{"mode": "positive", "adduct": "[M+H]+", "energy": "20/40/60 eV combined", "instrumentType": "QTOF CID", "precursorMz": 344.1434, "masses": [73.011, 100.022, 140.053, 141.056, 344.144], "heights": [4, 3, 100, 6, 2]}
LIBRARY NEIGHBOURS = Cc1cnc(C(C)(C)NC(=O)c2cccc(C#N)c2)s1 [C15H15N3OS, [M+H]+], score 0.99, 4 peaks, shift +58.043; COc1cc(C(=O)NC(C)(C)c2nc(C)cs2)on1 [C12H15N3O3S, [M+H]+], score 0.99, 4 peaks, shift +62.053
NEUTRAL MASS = 343.1354
FORMULA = C18H21N3O2S
FRAGMENTS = 140.053 C7H10NS+, 100.022 C4H6NS+
SMILES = Cc1cnc(C(C)(C)NC(=O)c2ccc(C(=O)NC3CC3)cc2)s1
